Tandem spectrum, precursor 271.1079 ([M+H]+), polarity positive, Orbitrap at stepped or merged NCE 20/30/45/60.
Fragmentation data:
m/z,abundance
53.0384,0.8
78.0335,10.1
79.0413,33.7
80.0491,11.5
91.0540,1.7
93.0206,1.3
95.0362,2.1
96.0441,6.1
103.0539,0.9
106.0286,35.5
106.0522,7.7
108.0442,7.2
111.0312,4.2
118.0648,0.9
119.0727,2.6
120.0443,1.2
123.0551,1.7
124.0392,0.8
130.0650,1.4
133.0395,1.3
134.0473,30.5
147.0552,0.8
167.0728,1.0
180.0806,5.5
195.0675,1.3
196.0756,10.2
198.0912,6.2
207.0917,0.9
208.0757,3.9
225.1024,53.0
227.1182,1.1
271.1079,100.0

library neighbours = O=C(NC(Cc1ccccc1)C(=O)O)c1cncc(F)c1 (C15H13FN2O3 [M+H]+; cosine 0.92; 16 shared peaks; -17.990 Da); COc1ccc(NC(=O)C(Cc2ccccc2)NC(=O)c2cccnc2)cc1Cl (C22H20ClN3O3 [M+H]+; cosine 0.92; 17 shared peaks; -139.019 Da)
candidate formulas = C15H14N2O3 (+0.7 ppm), C8H14N8OS (-1.9 ppm), C8H20ClN4O2P (-2.3 ppm), C10H17F3N2OS (-2.8 ppm), C11H18F3O2P (+3.6 ppm); 13 CHNOPSFCl formulas within 5 ppm
formula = C15H14N2O3
fragments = 225.1024 C14H13N2O+, 106.0286 C6H4NO+, 79.0413 C5H5N+
groups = carboxylic acid; amide; benzene ring; pyridine
smiles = O=C(NC(Cc1ccccc1)C(=O)O)c1cccnc1
